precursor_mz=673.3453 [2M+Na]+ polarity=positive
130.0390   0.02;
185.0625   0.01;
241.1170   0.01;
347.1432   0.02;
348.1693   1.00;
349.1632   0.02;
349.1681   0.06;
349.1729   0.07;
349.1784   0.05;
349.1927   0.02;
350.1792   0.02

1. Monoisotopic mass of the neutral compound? 325.1790
2. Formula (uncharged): C19H23N3O2
3. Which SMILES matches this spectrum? c1(C)ccc(OC(C)C(=O)N2CCN(c3ccccn3)CC2)cc1
4. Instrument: Bruker timsTOF Pro 2
5. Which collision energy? 40 eV
6. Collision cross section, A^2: 274.9
